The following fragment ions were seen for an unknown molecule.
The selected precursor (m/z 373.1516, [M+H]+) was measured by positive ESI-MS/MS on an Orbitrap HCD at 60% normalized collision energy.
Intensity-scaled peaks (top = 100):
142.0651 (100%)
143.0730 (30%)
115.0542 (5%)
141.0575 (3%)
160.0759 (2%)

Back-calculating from [M+H]+, 373.1516 - 1.0073 yields a neutral mass of 372.1443 Da.
Mass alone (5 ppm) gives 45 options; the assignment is C19H16N8O, error -1.0 ppm, RDBE 16.
Reading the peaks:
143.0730 C10H9N+, loss of C9H8N7O
142.0651 C10H8N+, loss of C9H9N7O
141.0575 C10H7N+, loss of C9H10N7O
Assigned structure OCCn1cc(-c2cnc3nnn(Cc4ccc5ncccc5c4)c3n2)cn1; molecular formula C19H16N8O.
What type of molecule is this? Organoheterocyclic compounds > Quinolines and derivatives
